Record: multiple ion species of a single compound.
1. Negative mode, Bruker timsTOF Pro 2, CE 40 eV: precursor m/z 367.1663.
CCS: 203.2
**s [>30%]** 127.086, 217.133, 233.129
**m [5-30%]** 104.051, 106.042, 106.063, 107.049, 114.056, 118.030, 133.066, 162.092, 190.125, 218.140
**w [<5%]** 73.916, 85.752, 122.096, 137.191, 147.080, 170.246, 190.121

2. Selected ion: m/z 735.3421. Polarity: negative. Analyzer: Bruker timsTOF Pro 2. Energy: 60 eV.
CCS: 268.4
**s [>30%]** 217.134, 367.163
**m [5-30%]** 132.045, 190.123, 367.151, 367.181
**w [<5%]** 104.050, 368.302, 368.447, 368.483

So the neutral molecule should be 368.1736 from 367.1663 as [M-H]-, 368.1747 from 735.3421 as [2M-H]-.
FORMULA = C21H24N2O4
FRAGMENTS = from the [M-H]- precursor, 233.129 C13H17N2O2-; 217.133 C13H17N2O-; 127.086 C6H11N2O-; 107.049 C7H7O-; 104.051 C7H6N-
SMILES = CC1CN(C(C)C(=O)NCc2ccc(C(=O)O)cc2)Cc2ccccc2O1
